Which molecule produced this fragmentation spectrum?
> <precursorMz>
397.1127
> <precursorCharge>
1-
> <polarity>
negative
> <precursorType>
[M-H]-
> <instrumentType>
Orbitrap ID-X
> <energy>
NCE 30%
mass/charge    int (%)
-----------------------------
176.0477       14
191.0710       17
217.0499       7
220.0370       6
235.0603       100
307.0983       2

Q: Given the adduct [M-H]-, what is the neutral mass? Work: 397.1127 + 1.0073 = 398.1200 Da.
Exam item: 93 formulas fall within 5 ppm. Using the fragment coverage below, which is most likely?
C19H23FO6S +0.1 ppm, 100%
C10H25F2N4O6PS -0.2 ppm, 100%
C18H22O10 -3.3 ppm, 99%
Fragment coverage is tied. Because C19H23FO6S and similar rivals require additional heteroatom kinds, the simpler C18H22O10 is chosen (-3.3 ppm; RDBE 8).
Candidate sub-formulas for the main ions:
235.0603 C12H11O5-, loss of an anhydrohexose (C6H10O5)
220.0370 C11H8O5-, loss of C7H13O5
217.0499 C12H9O4-, loss of a hexose (C6H12O6)
191.0710 C11H11O3-, loss of C7H10O7
176.0477 C10H8O3-, loss of C8H13O7
Predicted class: Organooxygen compounds / Carbohydrates and carbohydrate conjugates
Conclusion: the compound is COc1cc2occc2c(OC2OC(CO)C(O)C(O)C2O)c1CCC(=O)O, formula C18H22O10.
